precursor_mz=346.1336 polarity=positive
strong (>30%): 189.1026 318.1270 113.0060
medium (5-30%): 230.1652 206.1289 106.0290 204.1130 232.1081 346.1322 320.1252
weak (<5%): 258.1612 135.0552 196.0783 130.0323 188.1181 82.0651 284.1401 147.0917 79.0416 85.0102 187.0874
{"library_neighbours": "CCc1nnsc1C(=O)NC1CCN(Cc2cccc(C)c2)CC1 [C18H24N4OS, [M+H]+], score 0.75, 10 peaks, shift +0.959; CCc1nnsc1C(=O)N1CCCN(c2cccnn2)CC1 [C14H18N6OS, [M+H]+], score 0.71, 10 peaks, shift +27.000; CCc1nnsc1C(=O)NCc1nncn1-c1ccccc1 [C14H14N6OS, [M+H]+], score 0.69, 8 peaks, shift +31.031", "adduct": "[M+H]+", "neutral_mass": "345.1259", "formula": "C16H19N5O2S", "precursor_ion": "C16H20N5O2S+", "smiles": "CCc1nnsc1C(=O)NC1CCN(C(=O)c2ccncc2)CC1", "name": "4-ethyl-N-[1-(pyridine-4-carbonyl)piperidin-4-yl]-1,2,3-thiadiazole-5-carboxamide", "instrument": "Bruker timsTOF Pro 2", "collision_energy": "20 eV", "ccs": "193.9"}
